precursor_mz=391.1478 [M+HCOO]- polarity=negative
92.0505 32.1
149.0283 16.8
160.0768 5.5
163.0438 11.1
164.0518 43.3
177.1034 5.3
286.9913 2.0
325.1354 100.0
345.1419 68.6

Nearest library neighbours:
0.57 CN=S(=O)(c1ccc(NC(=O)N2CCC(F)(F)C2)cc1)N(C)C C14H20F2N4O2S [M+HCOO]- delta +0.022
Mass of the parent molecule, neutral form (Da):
346.1493
Which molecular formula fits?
C19H20F2N2O2
Which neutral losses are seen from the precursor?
CH2O2 (formic acid from the adduct) to 345.1419
Structure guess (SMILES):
CC(C)(NC(=O)C(C)c1c(F)cccc1F)C(=O)Nc1ccccc1
MS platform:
Orbitrap ID-X, MSn scans merged into one pseudo-MS2
Collision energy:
NCE 15/20/40/60 merged
